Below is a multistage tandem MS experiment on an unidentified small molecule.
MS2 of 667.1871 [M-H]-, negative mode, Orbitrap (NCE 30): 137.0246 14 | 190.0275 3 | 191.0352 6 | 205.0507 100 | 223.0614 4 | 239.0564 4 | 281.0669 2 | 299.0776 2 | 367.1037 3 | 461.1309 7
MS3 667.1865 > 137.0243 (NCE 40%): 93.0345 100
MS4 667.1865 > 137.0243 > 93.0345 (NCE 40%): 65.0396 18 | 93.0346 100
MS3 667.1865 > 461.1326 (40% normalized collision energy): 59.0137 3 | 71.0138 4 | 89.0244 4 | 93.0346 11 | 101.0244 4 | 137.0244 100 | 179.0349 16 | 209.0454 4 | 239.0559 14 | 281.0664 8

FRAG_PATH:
C30H35O17- -(C23H30O14)-> C7H5O3- -(CO2)-> C6H5O-
C30H35O17- -(C11H10O4)-> C19H25O13-
Formula: C30H36O17. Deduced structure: COc1cc(C=CC(=O)OC2C(O)C(CO)OC2(CO)OC2OC(COC(=O)c3ccc(O)cc3)C(O)C(O)C2O)cc(OC)c1O. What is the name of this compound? Tenuifoliside B.
